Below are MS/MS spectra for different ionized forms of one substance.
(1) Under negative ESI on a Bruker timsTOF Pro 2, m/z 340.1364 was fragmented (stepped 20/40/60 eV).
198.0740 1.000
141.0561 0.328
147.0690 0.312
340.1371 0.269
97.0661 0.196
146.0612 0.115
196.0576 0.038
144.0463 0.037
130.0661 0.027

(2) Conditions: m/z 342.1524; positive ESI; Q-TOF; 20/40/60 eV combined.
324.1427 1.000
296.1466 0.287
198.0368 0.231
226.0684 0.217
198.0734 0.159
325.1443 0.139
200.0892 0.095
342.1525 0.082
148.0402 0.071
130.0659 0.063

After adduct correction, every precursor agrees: 341.1437 from 340.1364 as [M-H]-; 341.1451 from 342.1524 as [M+H]+.
- Molecular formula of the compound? C17H21F2NO4
- Base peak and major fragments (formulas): from the [M+H]+ precursor, 324.1427 C17H20F2NO3+; 296.1466 C16H20F2NO2+; 226.0684 C11H10F2NO2+; 198.0734 C10H10F2NO+; 198.0368 C9H6F2NO2+
- Propose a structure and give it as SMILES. CC(C)(CC(=O)O)CC(=O)N1CCCc2cc(OC(F)F)ccc21
- Molecule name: 5-[6-(difluoromethoxy)-1,2,3,4-tetrahydroquinolin-1-yl]-3,3-dimethyl-5-oxopentanoic acid
